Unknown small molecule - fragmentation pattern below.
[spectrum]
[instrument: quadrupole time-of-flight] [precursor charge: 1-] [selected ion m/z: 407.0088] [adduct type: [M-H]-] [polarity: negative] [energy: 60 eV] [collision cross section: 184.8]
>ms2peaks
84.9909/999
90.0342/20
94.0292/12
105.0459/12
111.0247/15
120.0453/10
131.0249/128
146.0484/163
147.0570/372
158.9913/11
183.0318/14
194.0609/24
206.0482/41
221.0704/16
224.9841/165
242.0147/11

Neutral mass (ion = [M-H]-): 407.0088 + 1.0073 = 408.0161 Da.
The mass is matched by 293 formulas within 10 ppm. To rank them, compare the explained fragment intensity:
C15H12ClF3N2O4S +0.6 ppm, 100%
C14H12F3N2O5PS +1.0 ppm, 100%
C14H10ClF4N4O2P -1.3 ppm, 100%
C12H14F5N2O2PS2 +1.5 ppm, 100%
Equally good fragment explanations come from C15H12ClF3N2O4S and C14H12F3N2O5PS. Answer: C15H12ClF3N2O4S, with +0.6 ppm error and RDBE 9.
Explaining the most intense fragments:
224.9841 C7H4F3O3S-, loss of C8H7ClN2O
146.0484 C8H6N2O-, loss of C7H5ClF3O3S
131.0249 C7H3N2O-, loss of C8H8ClF3O3S
84.9909 CF3O-, loss of C14H11ClN2O3S
Compound: CC(=O)Nc1ccc(NS(=O)(=O)c2cccc(OC(F)(F)F)c2)cc1Cl; Formula: C15H12ClF3N2O4S
